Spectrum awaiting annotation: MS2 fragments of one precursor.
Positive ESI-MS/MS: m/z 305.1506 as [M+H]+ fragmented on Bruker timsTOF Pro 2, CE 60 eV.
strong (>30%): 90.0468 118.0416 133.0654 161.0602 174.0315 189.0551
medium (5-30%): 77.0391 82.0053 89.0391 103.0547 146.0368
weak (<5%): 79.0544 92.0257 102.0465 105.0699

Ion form [M+H]+; neutral M computed as 305.1506 - 1.0073 = 304.1433.
31 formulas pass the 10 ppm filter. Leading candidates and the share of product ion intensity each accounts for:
C16H20N2O4 +3.3 ppm, 100%
C14H22F2N2OS +4.1 ppm, 85%
C10H21N6O3P +6.7 ppm, 93%
C9H17FN8O3 +8.4 ppm, 100%
C21H20O2 -9.9 ppm, 63%
Equal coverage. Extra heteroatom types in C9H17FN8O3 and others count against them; C16H20N2O4 stands (+3.3 ppm, RDBE 8).
Interpreting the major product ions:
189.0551 C11H9O3+, loss of C5H12N2O
161.0602 C10H9O2+, loss of C6H12N2O2
146.0368 C9H6O2+, loss of C7H15N2O2
133.0654 C9H9O+, loss of C7H12N2O3
118.0416 C8H6O+, loss of C8H15N2O3
Substructure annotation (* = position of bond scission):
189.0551 *C(=O)c1c(C)oc2ccc(OC)cc12
161.0602 *c1c(C)oc2ccc(OC)cc12
133.0654 *c1ccc2oc(C)c(*)c2c1
Match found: C16H20N2O4 / COc1ccc2oc(C)c(C(=O)NCCC(=O)N(C)C)c2c1
